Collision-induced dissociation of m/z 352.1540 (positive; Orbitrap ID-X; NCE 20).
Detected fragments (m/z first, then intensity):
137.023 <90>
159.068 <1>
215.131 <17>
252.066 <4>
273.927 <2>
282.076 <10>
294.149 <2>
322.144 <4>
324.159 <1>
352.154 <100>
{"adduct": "[M+H]+", "neutral_mass": "351.1471", "formula": "C21H21NO4", "fragments": "282.076 C16H12NO4+; 215.131 C14H17NO+; 137.023 C7H5O3+", "smiles": "CCCCCN1C(=O)C2(COc3cc4c(cc32)OCO4)c2ccccc21"}
